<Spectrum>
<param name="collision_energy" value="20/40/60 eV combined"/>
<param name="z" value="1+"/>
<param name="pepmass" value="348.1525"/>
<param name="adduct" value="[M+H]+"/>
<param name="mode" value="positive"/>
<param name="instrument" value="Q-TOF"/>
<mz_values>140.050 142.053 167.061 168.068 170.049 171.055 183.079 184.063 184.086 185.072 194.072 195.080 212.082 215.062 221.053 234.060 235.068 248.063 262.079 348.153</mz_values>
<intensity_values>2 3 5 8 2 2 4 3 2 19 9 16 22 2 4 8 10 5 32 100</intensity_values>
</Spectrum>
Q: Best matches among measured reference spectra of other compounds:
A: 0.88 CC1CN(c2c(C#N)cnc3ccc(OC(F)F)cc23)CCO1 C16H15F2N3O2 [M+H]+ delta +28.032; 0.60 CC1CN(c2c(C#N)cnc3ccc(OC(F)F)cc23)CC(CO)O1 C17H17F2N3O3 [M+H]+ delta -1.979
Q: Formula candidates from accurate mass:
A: C10H21ClF3N7O (+1.2 ppm), C18H19F2N3O2 (+2.0 ppm), C16H24F2NO3P (-2.8 ppm), C11H25NO11 (+7.1 ppm), C11H24F3N5S2 (+7.8 ppm); 62 CHNOPSFCl formulas within 10 ppm
Q: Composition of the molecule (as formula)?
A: C18H19F2N3O2
Q: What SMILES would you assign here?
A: CC(C)C1CN(c2c(C#N)cnc3ccc(OC(F)F)cc23)CCO1
Q: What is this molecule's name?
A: 6-(difluoromethoxy)-4-[2-(propan-2-yl)morpholin-4-yl]quinoline-3-carbonitrile
